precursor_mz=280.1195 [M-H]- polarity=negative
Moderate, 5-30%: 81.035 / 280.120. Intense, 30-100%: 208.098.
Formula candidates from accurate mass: C10H15F4N5 (+1.5 ppm), C14H19NO5 (+1.6 ppm), C12H16FN5O2 (-7.2 ppm); 15 CHNOPSFCl formulas within 10 ppm. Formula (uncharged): C14H19NO5. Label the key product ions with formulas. 208.098 C11H14NO3-; 81.035 C5H5O-. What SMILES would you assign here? Cc1ccc(C(=O)N(CCC(=O)O)CC2CCCO2)o1. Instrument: Bruker timsTOF Pro 2. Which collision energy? 20 eV. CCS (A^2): 172.4.
